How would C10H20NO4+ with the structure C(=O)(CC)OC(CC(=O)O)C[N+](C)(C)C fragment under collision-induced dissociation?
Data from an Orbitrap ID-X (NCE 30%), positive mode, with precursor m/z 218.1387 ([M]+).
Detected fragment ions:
[85.028]=100; [60.081]=9; [159.066]=3; [144.102]=2; [218.140]=2
